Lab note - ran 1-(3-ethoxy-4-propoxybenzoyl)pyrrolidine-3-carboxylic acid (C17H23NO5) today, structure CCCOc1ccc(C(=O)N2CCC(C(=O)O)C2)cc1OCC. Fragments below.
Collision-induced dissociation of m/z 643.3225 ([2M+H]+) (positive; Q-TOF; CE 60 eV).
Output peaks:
<mz>207.1028 165.0561 322.1623 142.0505 124.0396 114.0562 138.0415</mz>
<intensity>1.00 0.88 0.59 0.27 0.13 0.11 0.04</intensity>
<ann>"C12H15O3+" "C9H9O3+" "C17H24NO5+" "C6H8NO3+" "C6H6NO2+" "C5H8NO2+" ""</ann>
Collision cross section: 247.3
